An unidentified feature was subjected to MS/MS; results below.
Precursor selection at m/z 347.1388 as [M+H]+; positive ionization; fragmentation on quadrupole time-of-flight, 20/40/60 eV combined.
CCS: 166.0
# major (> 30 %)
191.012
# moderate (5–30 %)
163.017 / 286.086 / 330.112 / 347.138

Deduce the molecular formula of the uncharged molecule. C16H18F4N2O2. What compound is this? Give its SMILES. NC(=O)CC1CCCN(C(=O)c2c(F)cccc2C(F)(F)F)CC1.
